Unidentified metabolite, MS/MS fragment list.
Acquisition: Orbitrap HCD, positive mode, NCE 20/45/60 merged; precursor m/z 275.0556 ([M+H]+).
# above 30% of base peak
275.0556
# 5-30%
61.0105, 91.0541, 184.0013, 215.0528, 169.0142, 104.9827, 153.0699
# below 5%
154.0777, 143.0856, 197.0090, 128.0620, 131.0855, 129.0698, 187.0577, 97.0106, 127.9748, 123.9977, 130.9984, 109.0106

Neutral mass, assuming [M+H]+: 275.0556 - 1.0073 = 274.0483 Da.
Neutral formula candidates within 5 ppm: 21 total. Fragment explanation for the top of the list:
C15H14OS2 -1.0 ppm, 100%
C7H16ClFN4S2 -2.1 ppm, 65%
C8H11FN6S2 +4.6 ppm, 77%
m/z 184.0013 cannot arise from C8H11FN6S2, but from C15H14OS2 it is readily C8H8OS2+.
best_formula=C15H14OS2 ppm_error=-1.0 rdbe=9
Fragment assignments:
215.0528 C13H11OS+, loss of C2H4S
184.0013 C8H8OS2+, loss of C7H7
169.0142 C8H9S2+, loss of C7H6O
153.0699 C12H9+, loss of C3H6OS2
104.9827 C3H5S2+, loss of C12H10O
91.0541 C7H7+, loss of C8H8OS2; benzyl/tropylium
61.0105 C2H5S+, loss of C13H10OS
Taken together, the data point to O=C1C(=Cc2ccccc2)CCC1=C1SCCS1 (C15H14OS2).
